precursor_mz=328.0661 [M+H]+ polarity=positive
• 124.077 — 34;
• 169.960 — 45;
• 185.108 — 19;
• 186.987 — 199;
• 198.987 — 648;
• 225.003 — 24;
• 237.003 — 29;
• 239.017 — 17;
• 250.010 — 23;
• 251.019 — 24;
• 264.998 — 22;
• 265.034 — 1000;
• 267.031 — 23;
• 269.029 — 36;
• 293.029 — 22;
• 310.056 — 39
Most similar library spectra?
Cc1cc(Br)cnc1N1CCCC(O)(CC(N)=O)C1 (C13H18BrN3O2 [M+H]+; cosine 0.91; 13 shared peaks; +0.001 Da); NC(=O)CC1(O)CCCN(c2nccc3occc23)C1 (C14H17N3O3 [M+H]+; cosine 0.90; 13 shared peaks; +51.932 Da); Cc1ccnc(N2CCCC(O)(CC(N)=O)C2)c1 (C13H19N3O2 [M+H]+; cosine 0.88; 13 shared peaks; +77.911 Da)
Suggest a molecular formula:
C13H18BrN3O2
Elemental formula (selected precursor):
C13H19BrN3O2+
Substructures:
amide; alcohol; pyridine; piperidine; aryl bromide
Any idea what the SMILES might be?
c1cnc(N2CCCC(O)(CC(N)=O)C2)c(Br)c1C
MS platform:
Bruker timsTOF Pro 2
Which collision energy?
40 eV
CCS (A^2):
160.4
